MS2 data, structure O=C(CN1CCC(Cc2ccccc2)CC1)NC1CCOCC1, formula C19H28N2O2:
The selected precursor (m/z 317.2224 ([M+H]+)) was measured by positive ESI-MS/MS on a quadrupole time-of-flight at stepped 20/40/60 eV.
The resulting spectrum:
mz_array = [70.0652,91.0542,96.0807,117.0701,145.1010,188.1440,317.2228]
intensity_array = [6,28,10,3,3,100,81]
ann = ["C4H8N+","C7H7+","C6H10N+","C9H9+","C11H13+","C13H18N+","C19H29N2O2+"]
CCS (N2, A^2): 189.2
